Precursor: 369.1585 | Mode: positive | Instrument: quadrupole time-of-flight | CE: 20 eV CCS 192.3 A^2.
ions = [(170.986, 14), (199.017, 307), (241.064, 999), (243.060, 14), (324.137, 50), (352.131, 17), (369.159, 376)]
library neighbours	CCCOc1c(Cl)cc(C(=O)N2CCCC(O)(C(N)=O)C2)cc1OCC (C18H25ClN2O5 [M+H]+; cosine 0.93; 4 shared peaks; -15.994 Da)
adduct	[M+H]+
formula	C18H25ClN2O4
precursor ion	C18H26ClN2O4+
fragments	324.137 C17H23ClNO3+, 199.017 C9H8ClO3+
neutral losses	CH3NO (formamide (or NH3 + CO)) to 324.137
smiles	CCCOc1c(Cl)cc(C(=O)N2CCC(C)(C(N)=O)C2)cc1OCC
